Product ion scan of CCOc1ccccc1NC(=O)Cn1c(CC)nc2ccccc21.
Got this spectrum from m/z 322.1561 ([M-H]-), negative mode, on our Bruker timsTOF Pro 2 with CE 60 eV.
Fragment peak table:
107.036:17[C6H5NO-] 108.047:6 134.023:19[C7H4NO2-] 143.061:100[C9H7N2-] 144.069:7[C9H8N2-] 145.079:7 155.001:4 157.075:4[C10H9N2-]
CCS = 177.6
